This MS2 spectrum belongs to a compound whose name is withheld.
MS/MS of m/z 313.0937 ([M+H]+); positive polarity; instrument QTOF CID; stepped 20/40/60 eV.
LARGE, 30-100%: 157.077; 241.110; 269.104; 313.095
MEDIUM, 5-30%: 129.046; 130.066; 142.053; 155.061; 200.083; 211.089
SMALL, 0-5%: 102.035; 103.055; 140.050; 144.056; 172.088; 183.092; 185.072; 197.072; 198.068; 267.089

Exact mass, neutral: 312.0859
Neutral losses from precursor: CO2 (carbon dioxide) to 269.104
Provide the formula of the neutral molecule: C15H12N4O4
Notes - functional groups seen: carboxylic acid, lactam, benzene ring
Proposed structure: Cc1nn2c(nc1=O)-c1ccccc1N1C(=O)CCC12C(=O)O
